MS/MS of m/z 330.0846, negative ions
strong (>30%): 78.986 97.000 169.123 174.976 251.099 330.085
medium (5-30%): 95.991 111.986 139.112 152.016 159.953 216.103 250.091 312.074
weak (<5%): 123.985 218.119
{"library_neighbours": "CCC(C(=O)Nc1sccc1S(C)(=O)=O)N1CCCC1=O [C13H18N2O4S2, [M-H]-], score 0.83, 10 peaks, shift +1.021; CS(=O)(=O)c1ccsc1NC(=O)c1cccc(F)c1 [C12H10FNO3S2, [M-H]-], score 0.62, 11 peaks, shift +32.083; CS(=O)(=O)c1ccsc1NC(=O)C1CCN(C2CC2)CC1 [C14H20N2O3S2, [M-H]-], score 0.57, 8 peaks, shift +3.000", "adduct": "[M-H]-", "neutral_mass": "331.0912", "candidate_formulas": "C14H21NO4S2 (+2.0 ppm), C16H20Cl2FNO (+3.9 ppm), C13H14N7O2P (-8.4 ppm), C10H14F5N5S (+8.7 ppm), C17H15ClFN3O (+9.4 ppm); 68 CHNOPSFCl formulas within 10 ppm", "formula": "C14H21NO4S2", "smiles": "c1(NC(=O)CCCC2CCOCC2)sccc1S(C)(=O)=O", "instrument": "Bruker timsTOF Pro 2", "collision_energy": "40 eV", "ccs": "174.2"}
